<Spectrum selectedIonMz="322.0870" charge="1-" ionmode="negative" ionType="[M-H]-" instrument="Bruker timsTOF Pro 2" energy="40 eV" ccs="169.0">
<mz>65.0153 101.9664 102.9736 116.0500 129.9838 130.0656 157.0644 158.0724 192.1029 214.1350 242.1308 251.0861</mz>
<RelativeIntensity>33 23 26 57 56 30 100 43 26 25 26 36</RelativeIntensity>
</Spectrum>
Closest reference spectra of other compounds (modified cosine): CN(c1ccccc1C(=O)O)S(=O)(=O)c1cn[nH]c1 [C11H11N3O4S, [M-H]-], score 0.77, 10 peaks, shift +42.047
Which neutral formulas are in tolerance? C9H20F2NO7P (-0.8 ppm), C14H17N3O4S (+0.9 ppm), C7H14F5N7S (-2.7 ppm), C15H18FN3S2 (+5.1 ppm); 64 CHNOPSFCl formulas within 10 ppm
Candidate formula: C14H17N3O4S
Assign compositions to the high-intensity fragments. 192.1029 C11H14NO2-, 130.0656 C9H8N-, 129.9838 C3H2N2O2S-, 116.0500 C8H6N-, 65.0153 C3HN2-
Seeing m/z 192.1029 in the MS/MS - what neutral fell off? C3H2N2O2S
Please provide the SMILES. CCCCN(c1ccccc1C(=O)O)S(=O)(=O)c1cn[nH]c1
